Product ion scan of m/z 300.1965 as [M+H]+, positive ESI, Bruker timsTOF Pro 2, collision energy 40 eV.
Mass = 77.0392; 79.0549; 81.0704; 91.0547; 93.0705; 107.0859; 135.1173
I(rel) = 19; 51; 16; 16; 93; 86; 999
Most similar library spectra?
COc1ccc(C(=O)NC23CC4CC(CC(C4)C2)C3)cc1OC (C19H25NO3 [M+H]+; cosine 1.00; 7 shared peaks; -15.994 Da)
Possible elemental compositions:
C14H28F3NS (-0.8 ppm), C16H26FNO3 (-1.5 ppm), C19H25NO2 (+2.3 ppm), C13H27F2NO4 (-5.3 ppm), C12H22FN7O (+7.5 ppm); 14 CHNOPSFCl formulas within 10 ppm
Empirical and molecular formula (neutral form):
C19H25NO2
Which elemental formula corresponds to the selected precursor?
C19H26NO2+
Note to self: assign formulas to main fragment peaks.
135.1173 C10H15+, 107.0859 C8H11+, 93.0705 C7H9+, 79.0549 C6H7+
Contained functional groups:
amide; benzene ring
In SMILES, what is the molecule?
CC(Oc1ccccc1)C(=O)NC12CC3CC(CC(C3)C1)C2
